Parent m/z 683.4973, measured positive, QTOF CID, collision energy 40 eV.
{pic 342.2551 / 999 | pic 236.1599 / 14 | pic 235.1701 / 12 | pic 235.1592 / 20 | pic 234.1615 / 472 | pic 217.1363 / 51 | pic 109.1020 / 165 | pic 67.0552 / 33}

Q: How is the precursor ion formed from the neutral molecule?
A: [2M+H]+
Q: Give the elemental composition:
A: C21H31N3O
Q: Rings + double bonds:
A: 8
Q: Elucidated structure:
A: c1cc(C(=O)NC(C)(C2CC2)C2CC2)ccc1N1CCN(CC)CC1
